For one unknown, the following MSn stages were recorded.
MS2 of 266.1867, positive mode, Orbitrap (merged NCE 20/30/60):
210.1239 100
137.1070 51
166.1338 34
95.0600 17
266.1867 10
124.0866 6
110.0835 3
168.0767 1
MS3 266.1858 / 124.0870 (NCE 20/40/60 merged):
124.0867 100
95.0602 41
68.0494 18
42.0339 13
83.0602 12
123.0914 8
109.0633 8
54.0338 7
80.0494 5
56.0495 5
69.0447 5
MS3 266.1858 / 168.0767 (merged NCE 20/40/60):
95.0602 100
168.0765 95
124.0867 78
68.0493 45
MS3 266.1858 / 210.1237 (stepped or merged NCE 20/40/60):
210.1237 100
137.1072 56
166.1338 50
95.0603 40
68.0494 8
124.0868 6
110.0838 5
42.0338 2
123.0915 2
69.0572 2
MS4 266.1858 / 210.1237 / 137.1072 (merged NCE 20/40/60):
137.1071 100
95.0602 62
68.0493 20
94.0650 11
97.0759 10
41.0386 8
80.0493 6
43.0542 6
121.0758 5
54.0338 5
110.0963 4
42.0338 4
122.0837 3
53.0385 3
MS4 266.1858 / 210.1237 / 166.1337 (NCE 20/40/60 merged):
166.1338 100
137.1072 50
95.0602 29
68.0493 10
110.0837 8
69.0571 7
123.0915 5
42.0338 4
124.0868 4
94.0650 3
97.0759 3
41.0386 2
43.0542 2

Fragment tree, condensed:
C14H24N3O2+, minus C8H14O2 gives C6H10N3+
C14H24N3O2+, minus C7H14 gives C7H10N3O2+
C14H24N3O2+, minus C4H8 gives C10H16N3O2+, minus C2H3NO2 gives C8H13N2+
C14H24N3O2+, minus C4H8 gives C10H16N3O2+, minus CO2 gives C9H16N3+
1. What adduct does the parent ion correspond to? [M+H]+
2. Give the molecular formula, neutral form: C14H23N3O2
3. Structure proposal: CC(C)c1n[nH]c2c1CN(C(=O)OC(C)(C)C)CC2
